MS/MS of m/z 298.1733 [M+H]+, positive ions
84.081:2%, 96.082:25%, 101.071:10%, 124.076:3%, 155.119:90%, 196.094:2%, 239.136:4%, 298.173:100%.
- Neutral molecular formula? C15H21F2N3O
- Elemental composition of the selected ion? C15H22F2N3O+
- Major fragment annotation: 239.136 C13H17F2N2+, 155.119 C8H15N2O+, 101.071 C4H9N2O+, 96.082 C6H10N+
- Calc. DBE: 6
- Tentative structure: CNC(=O)CN1CCC(NCc2ccc(F)cc2F)CC1
- Instrument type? Bruker timsTOF Pro 2
- Collision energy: 20 eV
- Collision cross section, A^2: 165.8
